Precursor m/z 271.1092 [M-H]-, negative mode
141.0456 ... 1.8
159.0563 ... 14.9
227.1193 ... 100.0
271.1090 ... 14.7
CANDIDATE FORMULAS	C15H16N2O3 (+1.4 ppm), C10H19F3N2OS (-2.0 ppm), C12H17FN2O4 (-2.8 ppm), C7H20N4O5S (+3.8 ppm); 27 CHNOPSFCl formulas within 10 ppm
FORMULA	C15H16N2O3
PRECURSOR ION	C15H15N2O3-
NEUTRAL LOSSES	CO2 (carbon dioxide) to 227.1193
GROUPS	carboxylic acid, amide, benzene ring, indole, pyrrolidine
SMILES	O=C(O)CC1CCCN1C(=O)c1cccc2cc[nH]c12
INSTRUMENT	Bruker timsTOF Pro 2
COLLISION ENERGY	20 eV
CCS	162.3
